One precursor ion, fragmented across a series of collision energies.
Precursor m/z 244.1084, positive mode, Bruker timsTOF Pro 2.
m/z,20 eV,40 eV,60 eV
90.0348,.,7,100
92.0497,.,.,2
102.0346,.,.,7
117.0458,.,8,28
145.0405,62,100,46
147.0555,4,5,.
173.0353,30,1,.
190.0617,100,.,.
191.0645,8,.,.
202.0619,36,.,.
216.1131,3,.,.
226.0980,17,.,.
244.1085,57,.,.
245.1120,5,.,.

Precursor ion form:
[M+H]+
Fragment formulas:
226.0980 C13H12N3O+, 202.0619 C10H8N3O2+, 190.0617 C9H8N3O2+, 173.0353 C9H5N2O2+, 145.0405 C8H5N2O+, 117.0458 C7H5N2+
What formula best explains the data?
C13H13N3O2
Exam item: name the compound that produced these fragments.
N-(cyclopropylmethyl)-4-oxo-3,4-dihydroquinazoline-2-carboxamide
Q: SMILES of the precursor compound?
O=C(NCC1CC1)c1nc2ccccc2c(=O)[nH]1
